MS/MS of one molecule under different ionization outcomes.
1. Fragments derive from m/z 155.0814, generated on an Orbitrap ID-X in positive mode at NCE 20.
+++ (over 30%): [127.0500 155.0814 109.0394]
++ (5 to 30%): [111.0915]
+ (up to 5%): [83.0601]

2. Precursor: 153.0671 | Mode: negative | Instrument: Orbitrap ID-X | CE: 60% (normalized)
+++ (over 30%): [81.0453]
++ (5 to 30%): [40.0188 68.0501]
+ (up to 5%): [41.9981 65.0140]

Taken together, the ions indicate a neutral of 154.0741 from 155.0814 as [M+H]+, 154.0744 from 153.0671 as [M-H]-.
Molecular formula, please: C7H10N2O2
Major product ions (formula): from the [M-H]- precursor, 81.0453 C4H5N2-; 65.0140 C3HN2-
Top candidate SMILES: CCn1nc(C)cc1C(=O)O
